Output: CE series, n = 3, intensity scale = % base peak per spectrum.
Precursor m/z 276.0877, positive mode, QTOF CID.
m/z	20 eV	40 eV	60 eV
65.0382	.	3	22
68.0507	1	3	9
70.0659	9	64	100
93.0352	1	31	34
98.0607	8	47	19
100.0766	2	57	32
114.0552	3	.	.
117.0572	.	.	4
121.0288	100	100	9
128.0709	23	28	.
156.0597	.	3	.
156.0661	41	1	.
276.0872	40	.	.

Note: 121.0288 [C7H5O2+] is the top peak at low CE, replaced by 70.0659 [C4H8N+] once the energy is high.
How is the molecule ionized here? [M+H-NH3]+. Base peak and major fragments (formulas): 156.0661 C7H10NO3+; 128.0709 C6H10NO2+; 121.0288 C7H5O2+; 100.0766 C5H10NO+; 98.0607 C5H8NO+; 93.0352 C6H5O+; 70.0659 C4H8N+; 65.0382 C5H5+. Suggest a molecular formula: C14H16N2O5. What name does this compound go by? 1-[2-(4-carbamoylphenoxy)acetyl]pyrrolidine-2-carboxylic acid. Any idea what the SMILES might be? NC(=O)c1ccc(OCC(=O)N2CCCC2C(=O)O)cc1.
